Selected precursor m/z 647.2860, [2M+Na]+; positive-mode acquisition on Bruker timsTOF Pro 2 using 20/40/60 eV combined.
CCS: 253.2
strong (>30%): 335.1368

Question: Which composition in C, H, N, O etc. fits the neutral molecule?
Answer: C18H20N2O3
Question: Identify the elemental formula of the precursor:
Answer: C36H40N4NaO6+
Question: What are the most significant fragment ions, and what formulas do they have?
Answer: 335.1368 C18H20N2NaO3+
